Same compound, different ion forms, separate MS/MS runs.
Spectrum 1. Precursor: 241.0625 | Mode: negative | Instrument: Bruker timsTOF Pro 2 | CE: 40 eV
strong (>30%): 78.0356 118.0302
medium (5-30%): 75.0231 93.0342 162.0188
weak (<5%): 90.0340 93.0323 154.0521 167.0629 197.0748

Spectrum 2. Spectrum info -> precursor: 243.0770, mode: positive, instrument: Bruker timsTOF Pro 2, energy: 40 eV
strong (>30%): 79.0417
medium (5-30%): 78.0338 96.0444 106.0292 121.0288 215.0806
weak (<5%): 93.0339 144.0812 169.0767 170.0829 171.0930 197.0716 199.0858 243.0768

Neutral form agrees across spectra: 242.0698 from 241.0625 as [M-H]-; 242.0697 from 243.0770 as [M+H]+.
formula: C13H10N2O3
fragments: from the [M-H]- precursor, 197.0748 C12H9N2O-; 118.0302 C7H4NO-; 93.0342 C6H5O-; 78.0356 C5H4N-; 75.0231 C6H3-
name: 4-(pyridine-4-amido)benzoic acid
smiles: O=C(O)c1ccc(NC(=O)c2ccncc2)cc1
